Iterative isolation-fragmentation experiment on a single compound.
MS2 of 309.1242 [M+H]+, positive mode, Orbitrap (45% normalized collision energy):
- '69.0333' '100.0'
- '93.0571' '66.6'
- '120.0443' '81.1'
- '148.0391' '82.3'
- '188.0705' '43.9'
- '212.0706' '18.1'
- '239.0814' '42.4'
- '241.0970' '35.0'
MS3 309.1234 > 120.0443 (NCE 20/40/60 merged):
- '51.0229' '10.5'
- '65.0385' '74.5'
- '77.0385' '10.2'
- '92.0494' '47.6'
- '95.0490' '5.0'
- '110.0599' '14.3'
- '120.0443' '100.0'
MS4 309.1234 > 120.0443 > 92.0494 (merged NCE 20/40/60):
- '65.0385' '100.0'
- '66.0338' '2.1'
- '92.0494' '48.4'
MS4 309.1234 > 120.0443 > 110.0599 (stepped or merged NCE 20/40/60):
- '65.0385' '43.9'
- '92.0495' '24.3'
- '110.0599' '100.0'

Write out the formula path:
C18H17N2O3+ -(C11H11NO2)-> C7H6NO+ -(CO)-> C6H6N+
Determine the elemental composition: C18H16N2O3
What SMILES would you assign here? N(C(=O)C1CC1)c1ccc2c(c1)C(=O)Nc1cc(C)ccc1O2
